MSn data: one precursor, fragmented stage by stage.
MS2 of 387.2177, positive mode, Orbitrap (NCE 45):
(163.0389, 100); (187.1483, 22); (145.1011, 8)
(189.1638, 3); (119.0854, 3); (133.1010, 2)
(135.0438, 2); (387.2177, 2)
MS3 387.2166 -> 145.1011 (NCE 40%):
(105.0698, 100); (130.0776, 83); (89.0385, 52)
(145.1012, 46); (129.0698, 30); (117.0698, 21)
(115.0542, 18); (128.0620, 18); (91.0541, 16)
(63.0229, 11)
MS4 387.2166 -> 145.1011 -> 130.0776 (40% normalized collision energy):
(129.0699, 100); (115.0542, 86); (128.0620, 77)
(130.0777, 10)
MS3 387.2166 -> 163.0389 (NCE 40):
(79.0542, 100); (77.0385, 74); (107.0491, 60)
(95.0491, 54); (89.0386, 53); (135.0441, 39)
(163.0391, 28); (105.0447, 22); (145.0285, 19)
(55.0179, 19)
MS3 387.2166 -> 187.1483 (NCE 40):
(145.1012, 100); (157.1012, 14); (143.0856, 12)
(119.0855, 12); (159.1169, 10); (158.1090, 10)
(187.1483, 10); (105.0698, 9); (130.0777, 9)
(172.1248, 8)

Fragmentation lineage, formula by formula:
C23H31O5+ -(C12H18O5)-> C11H13+ -(CH3)-> C10H10+
C23H31O5+ -(C14H24O2)-> C9H7O3+
C23H31O5+ -(C9H12O5)-> C14H19+
- What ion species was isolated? [M+H-H2O]+
- Formula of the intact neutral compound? C23H32O6
- Is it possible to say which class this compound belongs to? Organoheterocyclic compounds > Benzofurans
- Putative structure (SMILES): CC1CCC2C(C)(C)C(O)C(O)CC2(C)C12Cc1c(O)cc(CO)c(C=O)c1O2
- Identity: Mer NF5003B
